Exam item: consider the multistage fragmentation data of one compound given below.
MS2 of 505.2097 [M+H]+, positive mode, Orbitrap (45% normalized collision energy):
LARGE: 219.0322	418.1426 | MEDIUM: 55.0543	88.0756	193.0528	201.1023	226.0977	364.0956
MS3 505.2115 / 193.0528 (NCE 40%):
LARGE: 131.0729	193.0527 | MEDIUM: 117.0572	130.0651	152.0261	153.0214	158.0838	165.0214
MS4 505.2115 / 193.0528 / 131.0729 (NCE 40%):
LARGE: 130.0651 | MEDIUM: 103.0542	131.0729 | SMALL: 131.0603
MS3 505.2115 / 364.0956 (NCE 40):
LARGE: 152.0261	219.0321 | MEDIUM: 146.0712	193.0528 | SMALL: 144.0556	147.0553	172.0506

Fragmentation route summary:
C27H30ClN6O2+, minus C17H20N4O2 gives C10H10ClN2+
C27H30ClN6O2+, minus C8H15NO gives C19H15ClN5O+
{"formula": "C27H29ClN6O2", "class": "Benzene and substituted derivatives / Anilides", "smiles": "Cc1c(C(=O)Nc2ccc(N3CCC(N4CCOCC4)CC3)c(C#N)c2)cnn1-c1ccc(Cl)cc1"}
